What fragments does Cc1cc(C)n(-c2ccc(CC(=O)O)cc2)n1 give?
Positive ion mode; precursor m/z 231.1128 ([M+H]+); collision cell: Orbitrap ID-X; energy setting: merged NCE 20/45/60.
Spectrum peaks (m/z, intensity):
HIGH (above 30% of base peak): [231.1126]
MID (5-30%): [130.0649; 143.0727; 144.0805; 171.0915; 185.1072; 186.1150]
LOW (below 5%): [145.0758; 146.0836; 191.0813]
